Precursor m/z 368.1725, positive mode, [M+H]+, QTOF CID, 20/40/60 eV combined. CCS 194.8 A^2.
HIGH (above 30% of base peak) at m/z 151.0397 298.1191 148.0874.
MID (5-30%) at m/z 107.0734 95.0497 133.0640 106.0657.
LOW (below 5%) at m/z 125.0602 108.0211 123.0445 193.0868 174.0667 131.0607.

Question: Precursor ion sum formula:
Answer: C19H22N5O3+
Question: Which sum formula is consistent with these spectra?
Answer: C19H21N5O3
Question: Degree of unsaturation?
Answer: 12
Question: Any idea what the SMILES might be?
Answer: COc1ccc(C(=O)Nc2cc(-n3cnnn3)ccc2C)c(OC(C)C)c1
